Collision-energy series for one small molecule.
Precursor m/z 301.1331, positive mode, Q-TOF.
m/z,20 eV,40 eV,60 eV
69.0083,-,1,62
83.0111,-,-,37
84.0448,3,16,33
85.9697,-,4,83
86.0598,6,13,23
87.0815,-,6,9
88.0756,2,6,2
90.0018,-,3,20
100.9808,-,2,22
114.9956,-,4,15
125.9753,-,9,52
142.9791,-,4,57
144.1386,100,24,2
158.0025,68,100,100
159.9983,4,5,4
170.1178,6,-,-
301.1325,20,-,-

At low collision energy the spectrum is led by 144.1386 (C8H18NO+); at high energy, 158.0025 (C4H4N3O2S+) takes over.
Ion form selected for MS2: [M+H]+. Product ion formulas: 158.0025 C4H4N3O2S+; 144.1386 C8H18NO+; 125.9753 C3N3OS+; 114.9956 C3H3N2OS+; 100.9808 C2HN2OS+; 86.0598 C4H8NO+; 85.9697 C2NOS+; 84.0448 C4H6NO+. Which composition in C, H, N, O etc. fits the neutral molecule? C12H20N4O3S. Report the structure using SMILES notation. COc1nnc(NC(=O)N2CCCOC(C(C)C)C2)s1.
